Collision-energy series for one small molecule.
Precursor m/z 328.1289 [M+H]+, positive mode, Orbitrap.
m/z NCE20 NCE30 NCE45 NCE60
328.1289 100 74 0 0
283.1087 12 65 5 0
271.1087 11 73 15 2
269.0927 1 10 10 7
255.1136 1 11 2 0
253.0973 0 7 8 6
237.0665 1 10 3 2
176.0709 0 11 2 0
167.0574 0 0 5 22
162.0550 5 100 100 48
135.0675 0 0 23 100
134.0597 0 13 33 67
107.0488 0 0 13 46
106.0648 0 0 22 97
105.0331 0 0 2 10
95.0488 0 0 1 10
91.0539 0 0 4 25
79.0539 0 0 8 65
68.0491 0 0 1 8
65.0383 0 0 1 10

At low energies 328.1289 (C17H18N3O4+) dominates the spectrum; 135.0675 (C8H9NO+) does so at high energies.
Fragments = 283.1087 C16H15N2O3+; 271.1087 C15H15N2O3+; 255.1136 C15H15N2O2+; 162.0550 C9H8NO2+; 135.0675 C8H9NO+; 134.0597 C8H8NO+; 107.0488 C7H7O+; 106.0648 C7H8N+
Formula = C17H17N3O4
Smiles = NC(=O)COc1ccc(NC(=O)c2cc(C3CC3)[nH]c(=O)c2)cc1
